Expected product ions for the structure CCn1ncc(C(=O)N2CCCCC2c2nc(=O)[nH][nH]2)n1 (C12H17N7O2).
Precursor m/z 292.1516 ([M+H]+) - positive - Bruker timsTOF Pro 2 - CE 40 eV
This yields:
(69.008,3%) <C2HN2O+>, (84.081,4%) <C5H10N+>, (96.019,37%) <C3H2N3O+>, (98.035,6%) <C3H4N3O+>, (124.051,100%) <C5H6N3O+>
(152.083,15%) <C7H10N3O+>
CCS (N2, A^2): 166.4
